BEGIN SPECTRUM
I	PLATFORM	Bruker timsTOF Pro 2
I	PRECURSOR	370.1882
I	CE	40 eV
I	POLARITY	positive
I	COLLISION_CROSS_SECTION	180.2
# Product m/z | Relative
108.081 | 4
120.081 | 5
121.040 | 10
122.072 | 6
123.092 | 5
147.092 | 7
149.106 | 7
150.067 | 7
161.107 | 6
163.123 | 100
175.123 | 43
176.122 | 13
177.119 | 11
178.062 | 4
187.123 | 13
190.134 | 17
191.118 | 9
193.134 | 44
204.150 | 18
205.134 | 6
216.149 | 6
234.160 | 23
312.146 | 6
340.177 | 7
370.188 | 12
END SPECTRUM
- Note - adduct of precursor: [M+H]+
- Neutral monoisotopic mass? 369.1801
- What's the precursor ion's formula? C19H24N5O3+
- Key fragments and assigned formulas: 234.160 C13H20N3O+, 204.150 C12H18N3+, 193.134 C11H17N2O+, 190.134 C11H16N3+, 187.123 C12H15N2+, 175.123 C11H15N2+, 163.123 C10H15N2+, 121.040 C6H5N2O+
- What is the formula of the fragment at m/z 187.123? C12H15N2+
- Loss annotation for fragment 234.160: C6H4N2O2
- Which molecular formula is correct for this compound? C19H23N5O3
- Total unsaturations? 11
- What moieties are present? tertiary amine; furan; imidazole
- Suggested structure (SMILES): CCn1cnc2c1CCN(Cc1nc(-c3ccoc3)no1)C21CCOCC1
